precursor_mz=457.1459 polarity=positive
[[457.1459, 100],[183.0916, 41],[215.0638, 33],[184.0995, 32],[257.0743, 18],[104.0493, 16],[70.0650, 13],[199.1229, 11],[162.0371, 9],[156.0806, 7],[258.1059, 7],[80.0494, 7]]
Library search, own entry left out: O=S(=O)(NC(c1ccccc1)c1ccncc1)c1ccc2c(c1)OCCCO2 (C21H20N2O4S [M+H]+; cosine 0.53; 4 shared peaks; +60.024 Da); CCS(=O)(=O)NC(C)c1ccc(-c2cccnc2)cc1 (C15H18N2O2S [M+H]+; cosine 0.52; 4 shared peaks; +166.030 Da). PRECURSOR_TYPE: [M+H]+. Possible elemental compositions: C23H25ClN4O2S (-0.1 ppm), C14H27ClFN8O2PS (-0.4 ppm), C26H26F2OS2 (-1.5 ppm), C20H26ClFN4O3S (-2.6 ppm), C27H22FN2O2P (-3.7 ppm); 159 CHNOPSFCl formulas within 5 ppm. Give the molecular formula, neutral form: C23H25ClN4O2S. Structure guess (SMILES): COc1ccc(NC(=O)CSC2=NC3(CCN(C)CC3)N=C2c2ccccc2)cc1Cl. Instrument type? Orbitrap ID-X, MSn scans merged into one pseudo-MS2. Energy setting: merged NCE 20/40/45/60.
